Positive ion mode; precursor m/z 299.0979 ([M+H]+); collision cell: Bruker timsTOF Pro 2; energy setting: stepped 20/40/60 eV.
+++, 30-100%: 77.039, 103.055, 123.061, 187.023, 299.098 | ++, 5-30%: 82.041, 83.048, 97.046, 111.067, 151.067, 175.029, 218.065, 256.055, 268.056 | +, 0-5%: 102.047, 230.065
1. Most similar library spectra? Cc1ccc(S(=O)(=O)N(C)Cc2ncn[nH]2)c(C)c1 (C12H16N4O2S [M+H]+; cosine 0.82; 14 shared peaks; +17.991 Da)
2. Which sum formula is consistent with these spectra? C12H15FN4O2S
3. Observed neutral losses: CH5N (methylamine) to 268.056
4. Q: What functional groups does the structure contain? sulfonamide, benzene ring, aryl fluoride
5. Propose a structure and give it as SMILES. Cc1cc(S(=O)(=O)N(C)Cc2nnc[nH]2)cc(C)c1F
